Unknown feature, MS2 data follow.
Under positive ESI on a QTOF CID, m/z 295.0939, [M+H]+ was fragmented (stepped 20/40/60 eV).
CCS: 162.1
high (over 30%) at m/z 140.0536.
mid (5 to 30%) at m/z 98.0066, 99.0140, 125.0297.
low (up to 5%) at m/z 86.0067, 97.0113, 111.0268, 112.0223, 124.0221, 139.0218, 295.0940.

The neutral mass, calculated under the [M+H]+ assumption, is 295.0939 - 1.0073 = 294.0866 Da.
Accurate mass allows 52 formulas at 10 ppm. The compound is C14H18N2OS2 (+1.9 ppm, 7 rings plus double bonds).
Annotated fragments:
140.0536 C7H10NS+, loss of C7H9NOS
125.0297 C6H7NS+, loss of C8H12NOS
124.0221 C6H6NS+, loss of C8H13NOS
112.0223 C5H6NS+, loss of C9H13NOS
97.0113 C5H5S+, loss of C9H14N2OS
For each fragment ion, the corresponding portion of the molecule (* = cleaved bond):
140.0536 *C(C)(CC)c1nccs1
112.0223 *C(*)(C)c1nccs1
97.0113 *Cc1ccsc1
With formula C14H18N2OS2, the structure that explains the spectrum is CCC(C)(NC(=O)CCc1ccsc1)c1nccs1.
